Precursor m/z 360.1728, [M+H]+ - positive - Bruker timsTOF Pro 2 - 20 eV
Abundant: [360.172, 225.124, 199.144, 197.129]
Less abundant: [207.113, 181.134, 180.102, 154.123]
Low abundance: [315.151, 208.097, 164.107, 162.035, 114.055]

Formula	C19H22FN3O3
Smiles	O=C(N)C1CCC(C2CCN(C(=O)c3cc4c(F)cccc4[nH]3)CC2)O1
